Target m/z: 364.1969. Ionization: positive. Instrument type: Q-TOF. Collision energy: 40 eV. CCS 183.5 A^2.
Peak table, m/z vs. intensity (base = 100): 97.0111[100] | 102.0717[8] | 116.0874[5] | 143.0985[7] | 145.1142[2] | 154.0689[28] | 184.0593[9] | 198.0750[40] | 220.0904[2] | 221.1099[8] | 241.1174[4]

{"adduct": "[M+H]+", "formula": "C18H26FN5S", "smiles": "Cc1nnc(CN(C)CC2CC(F)CN2Cc2cccs2)n1C1CC1"}
